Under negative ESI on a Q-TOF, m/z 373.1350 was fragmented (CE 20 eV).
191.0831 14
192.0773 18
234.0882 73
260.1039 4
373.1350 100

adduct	[M-H]-
neutral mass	374.1413
candidate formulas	C18H22N4O3S (+2.7 ppm), C10H26N6O5S2 (+4.5 ppm), C19H15FN8 (+5.1 ppm); 102 CHNOPSFCl formulas within 10 ppm
formula	C18H22N4O3S
precursor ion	C18H21N4O3S-
fragments	234.0882 C11H12N3O3-; 192.0773 C9H10N3O2-; 191.0831 C10H11N2O2-
smiles	CC(=O)Nc1cc(NC(C)=O)cc(C(=O)NC(C)c2sc(C)nc2C)c1
